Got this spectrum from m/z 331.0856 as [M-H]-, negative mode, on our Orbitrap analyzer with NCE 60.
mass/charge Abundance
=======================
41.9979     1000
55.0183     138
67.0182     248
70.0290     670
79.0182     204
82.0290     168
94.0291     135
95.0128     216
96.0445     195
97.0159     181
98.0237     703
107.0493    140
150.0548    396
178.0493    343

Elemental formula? C17H17ClN2O3
What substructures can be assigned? amide, lactam, benzene ring, furan, aryl chloride
Write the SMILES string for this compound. Cc1ccc(N2CC(C(=O)NCc3ccco3)CC2=O)cc1Cl
